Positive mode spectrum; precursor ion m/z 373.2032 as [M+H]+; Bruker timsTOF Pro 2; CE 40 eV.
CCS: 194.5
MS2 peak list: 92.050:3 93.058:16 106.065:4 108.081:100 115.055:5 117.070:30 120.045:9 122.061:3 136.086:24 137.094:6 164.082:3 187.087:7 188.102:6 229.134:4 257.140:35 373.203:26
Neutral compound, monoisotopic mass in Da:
372.1950
Molecular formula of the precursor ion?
C23H25N4O+
What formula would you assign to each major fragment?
257.140 C14H17N4O+, 136.086 C7H10N3+, 120.045 C7H6NO+, 117.070 C9H9+, 115.055 C9H7+, 106.065 C7H8N+, 93.058 C6H7N+
Annotation, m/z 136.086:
C7H10N3+
What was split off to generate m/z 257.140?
C9H8
Elemental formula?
C23H24N4O
Equivalents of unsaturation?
14
What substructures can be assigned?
amide; benzene ring
Molecular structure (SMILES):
c1ccccc1N(C(=O)C1CCc2nnn(C)c2C1)C1Cc2ccccc2C1
Which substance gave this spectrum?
N-(2,3-dihydro-1H-inden-2-yl)-1-methyl-N-phenyl-4,5,6,7-tetrahydro-1H-1,2,3-benzotriazole-6-carboxamide
